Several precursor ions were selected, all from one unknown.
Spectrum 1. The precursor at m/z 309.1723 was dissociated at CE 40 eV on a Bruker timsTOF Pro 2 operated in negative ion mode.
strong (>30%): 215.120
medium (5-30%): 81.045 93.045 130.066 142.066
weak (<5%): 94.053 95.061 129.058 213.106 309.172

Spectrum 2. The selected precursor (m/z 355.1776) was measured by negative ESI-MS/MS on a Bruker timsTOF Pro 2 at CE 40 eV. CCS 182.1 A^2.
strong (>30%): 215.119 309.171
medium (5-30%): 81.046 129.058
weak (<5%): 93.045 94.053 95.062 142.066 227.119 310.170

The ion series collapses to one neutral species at 310.1796 from 309.1723 as [M-H]-; 310.1794 from 355.1776 as [M+HCOO]-.
- Write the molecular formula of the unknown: C18H22N4O
- Formula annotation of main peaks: from the [M+HCOO]- precursor, 309.171 C18H21N4O-, 215.119 C13H15N2O-, 142.066 C10H8N-, 129.058 C9H7N-, 81.046 C4H5N2-
- Annotated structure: Cc1n[nH]cc1CN1CCOCC1Cc1c[nH]c2ccccc12
